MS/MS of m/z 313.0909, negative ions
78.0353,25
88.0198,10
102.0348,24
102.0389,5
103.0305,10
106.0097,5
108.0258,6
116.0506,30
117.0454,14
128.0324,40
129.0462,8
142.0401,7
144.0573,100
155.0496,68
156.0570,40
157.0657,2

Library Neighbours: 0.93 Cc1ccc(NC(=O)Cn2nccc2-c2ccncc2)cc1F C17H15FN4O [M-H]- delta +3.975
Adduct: [M-H]-
Candidate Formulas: C16H12F2N4O (+0.8 ppm), C13H21F3OS2 (-1.3 ppm), C13H18F4O2S (+5.8 ppm), C11H21ClFN2O3P (+6.2 ppm), C12H18ClF3N2O2 (-8.6 ppm); 59 CHNOPSFCl formulas within 10 ppm
Formula: C16H12F2N4O
Smiles: O=C(Cn1nccc1-c1ccncc1)Nc1ccc(F)c(F)c1
Instrument: Bruker timsTOF Pro 2
Collision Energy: 60 eV
Ccs: 174.5
